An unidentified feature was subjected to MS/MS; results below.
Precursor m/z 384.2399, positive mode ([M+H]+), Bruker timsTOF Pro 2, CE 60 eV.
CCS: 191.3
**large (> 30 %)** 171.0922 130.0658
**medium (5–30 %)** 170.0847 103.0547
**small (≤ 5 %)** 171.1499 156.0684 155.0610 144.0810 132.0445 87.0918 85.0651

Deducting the [M+H]+ adduct from the precursor gives 384.2399 - 1.0073 = 383.2326 Da.
Only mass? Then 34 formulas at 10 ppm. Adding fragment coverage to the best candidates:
C21H29N5O2 +1.3 ppm, 100%
C18H30FN5O3 -1.7 ppm, 42%
C19H28F3N5 +7.7 ppm, 95%
C16H27F2N9 -8.2 ppm, 95%
C26H29N3 -9.2 ppm, 96%
Note: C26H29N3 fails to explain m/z 171.1499, but C21H29N5O2 accounts for it as C9H19N2O+.
Preferred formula C21H29N5O2 -- +1.3 ppm, RDBE 10, strongest fragment support.
Key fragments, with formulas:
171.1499 C9H19N2O+, loss of C12H11N3O
171.0922 C11H11N2+, loss of C10H19N3O2
170.0847 C11H10N2+, loss of C10H20N3O2
156.0684 C10H8N2+, loss of C11H22N3O2
Hence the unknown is Cn1ccnc1C(NC(=O)N1CCN(CC2CCCO2)CC1)c1ccccc1, corresponding to C21H29N5O2.
